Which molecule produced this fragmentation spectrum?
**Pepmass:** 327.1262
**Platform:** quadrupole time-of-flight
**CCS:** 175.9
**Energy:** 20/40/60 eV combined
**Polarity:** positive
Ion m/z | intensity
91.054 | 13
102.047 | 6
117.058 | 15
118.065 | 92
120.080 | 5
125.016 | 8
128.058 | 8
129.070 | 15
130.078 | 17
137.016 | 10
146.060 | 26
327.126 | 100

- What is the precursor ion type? [M+H]+
- Neutral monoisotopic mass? 326.1186
- Best-matching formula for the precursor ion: C19H20ClN2O+
- Major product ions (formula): 146.060 C9H8NO+, 130.078 C10H10+, 129.070 C10H9+, 118.065 C8H8N+, 117.058 C8H7N+
- Ion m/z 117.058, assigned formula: C8H7N+
- Proposed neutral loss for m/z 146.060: C10H12ClN
- Informative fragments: 125.016 = chlorobenzyl
- Empirical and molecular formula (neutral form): C19H19ClN2O
- Note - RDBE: 11
- Substructure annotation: amide, benzene ring, pyridine, aryl chloride
- Structure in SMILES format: O=C(NCC1(c2cccc(Cl)c2)CC1)C1CC1c1cccnc1
- Which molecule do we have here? N-{[1-(3-chlorophenyl)cyclopropyl]methyl}-2-(pyridin-3-yl)cyclopropane-1-carboxamide
